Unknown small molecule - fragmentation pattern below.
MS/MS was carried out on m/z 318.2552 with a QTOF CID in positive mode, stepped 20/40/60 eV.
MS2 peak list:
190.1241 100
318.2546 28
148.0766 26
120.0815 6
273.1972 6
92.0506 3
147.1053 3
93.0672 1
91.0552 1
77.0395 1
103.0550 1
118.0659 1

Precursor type [M+H]+; M(neutral) = 318.2552 - 1.0073 = 317.2479 Da.
10 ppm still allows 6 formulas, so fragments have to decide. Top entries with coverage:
C16H32FN3O2 +0.2 ppm, 1%
C17H36NO2P -1.4 ppm, 0%
C19H31N3O +3.8 ppm, 99%
C12H28FN9 +8.7 ppm, 6%
The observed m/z 190.1241 matches C12H16NO+, which is contained in C19H31N3O and absent from C12H28FN9.
Most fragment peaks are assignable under C19H31N3O, so it is kept (+3.8 ppm, RDBE 6).
Main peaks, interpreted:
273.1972 C17H25N2O+, loss of dimethylamine or ethylamine (C2H7N)
190.1241 C12H16NO+, loss of C7H16N2
148.0766 C9H10NO+, loss of C10H22N2
120.0815 C8H10N+, loss of C11H22N2O
92.0506 C6H6N+, loss of C13H26N2O
Substructures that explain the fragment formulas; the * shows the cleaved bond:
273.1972 *CC1(NC(=O)c2ccc(N(CC)C(C)C)cc2)CCC1
190.1241 *C(=O)c1ccc(N(CC)C(C)C)cc1
148.0766 *C(=O)c1ccc(N(*)CC)cc1
120.0815 *c1ccc(N(*)CC)cc1
Assigned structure CCN(c1ccc(C(=O)NC2(CN(C)C)CCC2)cc1)C(C)C; molecular formula C19H31N3O.
